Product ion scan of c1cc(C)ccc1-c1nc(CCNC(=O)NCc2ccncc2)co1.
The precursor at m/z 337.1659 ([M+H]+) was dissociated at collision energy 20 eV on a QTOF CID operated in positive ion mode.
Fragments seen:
109.0768	24	C6H9N2+
135.0557	3	C7H7N2O+
174.0921	21	C11H12NO+
186.0922	18	C12H12NO+
203.1185	46	C12H15N2O+
229.0978	100	C13H13N2O2+
337.1661	17	C19H21N4O2+
